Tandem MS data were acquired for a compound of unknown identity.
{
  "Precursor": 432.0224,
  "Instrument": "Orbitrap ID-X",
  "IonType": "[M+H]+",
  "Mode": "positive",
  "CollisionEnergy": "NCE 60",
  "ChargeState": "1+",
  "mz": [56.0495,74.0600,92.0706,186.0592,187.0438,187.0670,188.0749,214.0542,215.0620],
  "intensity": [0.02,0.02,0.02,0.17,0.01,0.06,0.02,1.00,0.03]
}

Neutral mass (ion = [M+H]+): 432.0224 - 1.0073 = 431.0151 Da.
Allowing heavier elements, C15H15FIN3O3 fits at +2.1 ppm (RDBE 9).
Product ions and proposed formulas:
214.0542 C12H7FN2O+, loss of C3H9INO2
187.0670 C11H8FN2+, loss of C4H8INO3
186.0592 C11H7FN2+, loss of C4H9INO3
So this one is Pimasertib, C15H15FIN3O3, with SMILES O=C(NCC(O)CO)c1ccncc1Nc1ccc(I)cc1F.
